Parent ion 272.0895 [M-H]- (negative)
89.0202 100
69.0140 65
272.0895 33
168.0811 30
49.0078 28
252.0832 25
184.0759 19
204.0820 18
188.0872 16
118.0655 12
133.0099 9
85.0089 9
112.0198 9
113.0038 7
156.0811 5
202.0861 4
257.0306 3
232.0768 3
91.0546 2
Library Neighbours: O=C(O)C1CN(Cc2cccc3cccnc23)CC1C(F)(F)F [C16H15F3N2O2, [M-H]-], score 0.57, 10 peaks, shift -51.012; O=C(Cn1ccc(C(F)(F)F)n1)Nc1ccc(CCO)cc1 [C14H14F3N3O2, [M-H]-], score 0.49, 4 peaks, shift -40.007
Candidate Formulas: C11H19N3OS2 (-0.7 ppm), C13H14F3NO2 (-3.2 ppm), C8H20NO7P (-3.5 ppm); 15 CHNOPSFCl formulas within 5 ppm
Formula: C13H14F3NO2
Smiles: O=C(O)C1CN(Cc2ccccc2)CC1C(F)(F)F
Instrument: Orbitrap ID-X
Collision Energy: NCE 30%
